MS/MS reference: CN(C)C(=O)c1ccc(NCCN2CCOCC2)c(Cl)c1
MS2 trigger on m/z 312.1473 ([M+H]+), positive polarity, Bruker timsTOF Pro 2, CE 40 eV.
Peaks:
"mz","RA","ion"
"114.092","100","C6H12NO+"
"225.079","11","C11H14ClN2O+"
"70.066","9","C4H8N+"
"180.022","9","C9H7ClNO+"
"84.082","8","C5H10N+"
"72.046","4","C3H6NO+"
"86.097","4","C5H12N+"
CCS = 172.9
